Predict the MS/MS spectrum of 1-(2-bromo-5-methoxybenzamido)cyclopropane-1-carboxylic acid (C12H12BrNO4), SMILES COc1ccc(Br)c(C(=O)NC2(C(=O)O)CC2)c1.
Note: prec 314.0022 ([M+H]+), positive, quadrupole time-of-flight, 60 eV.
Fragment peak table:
above 30% of base peak: 169.937 [C6H3BrO+], 78.047 [C6H6+], 154.950 [C6H4Br+]
5-30%: 141.942 [C5H3Br+], 184.960 [C7H6BrO+]
below 5%: 76.032 [C6H4+], 182.955, 212.956 [C8H6BrO2+], 156.965 [C6H6Br+], 77.040 [C6H5+]
